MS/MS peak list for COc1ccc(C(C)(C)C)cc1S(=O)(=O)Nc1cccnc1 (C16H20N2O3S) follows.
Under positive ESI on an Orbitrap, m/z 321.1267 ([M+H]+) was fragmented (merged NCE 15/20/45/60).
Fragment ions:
strong (>30%): 94.052 321.127
medium (5-30%): 67.041 95.060
weak (<5%): 57.070 93.044 291.080
